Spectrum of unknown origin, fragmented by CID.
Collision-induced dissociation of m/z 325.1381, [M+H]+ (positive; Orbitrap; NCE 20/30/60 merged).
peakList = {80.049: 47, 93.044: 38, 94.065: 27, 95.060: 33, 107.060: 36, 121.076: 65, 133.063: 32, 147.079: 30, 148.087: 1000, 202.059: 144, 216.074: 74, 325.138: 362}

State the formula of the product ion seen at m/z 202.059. C8H7F3N3+. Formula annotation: C14H15F3N6. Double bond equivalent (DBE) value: 9. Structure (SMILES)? Cc1ccc(N2CC(N(C)c3nccc(C(F)(F)F)n3)C2)nn1.
